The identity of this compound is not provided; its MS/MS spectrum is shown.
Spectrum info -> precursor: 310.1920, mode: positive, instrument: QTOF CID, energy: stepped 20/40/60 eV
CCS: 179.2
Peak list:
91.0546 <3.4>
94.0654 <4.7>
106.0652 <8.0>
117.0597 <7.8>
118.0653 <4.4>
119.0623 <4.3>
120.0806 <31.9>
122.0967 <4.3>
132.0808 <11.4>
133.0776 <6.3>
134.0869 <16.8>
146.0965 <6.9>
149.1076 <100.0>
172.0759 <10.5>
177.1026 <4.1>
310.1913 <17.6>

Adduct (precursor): [M+H]+
Assigned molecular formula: C19H23N3O
Best-matching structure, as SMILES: CC1c2cccn2CCN1CC(=O)Nc1ccc2c(c1)CCC2
